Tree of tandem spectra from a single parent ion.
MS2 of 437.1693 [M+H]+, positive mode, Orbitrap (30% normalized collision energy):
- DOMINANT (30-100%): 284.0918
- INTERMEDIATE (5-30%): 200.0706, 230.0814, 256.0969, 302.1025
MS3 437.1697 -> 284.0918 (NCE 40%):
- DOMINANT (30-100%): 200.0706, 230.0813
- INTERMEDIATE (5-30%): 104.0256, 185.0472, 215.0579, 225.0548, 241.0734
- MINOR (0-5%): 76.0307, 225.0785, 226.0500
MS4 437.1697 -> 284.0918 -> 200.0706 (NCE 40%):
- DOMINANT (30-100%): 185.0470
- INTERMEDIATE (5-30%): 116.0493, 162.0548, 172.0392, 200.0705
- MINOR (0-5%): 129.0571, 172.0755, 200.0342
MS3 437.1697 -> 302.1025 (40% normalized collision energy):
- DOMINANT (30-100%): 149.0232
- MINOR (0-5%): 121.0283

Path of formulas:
C24H25N2O6+ -(C8H11NO2)-> C16H14NO4+
Question: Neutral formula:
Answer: C24H24N2O6
Question: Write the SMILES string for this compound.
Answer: c1c(OC)ccc(NC(=O)c2cccc(C(=O)Nc3ccc(OC)cc3OC)c2)c1OC
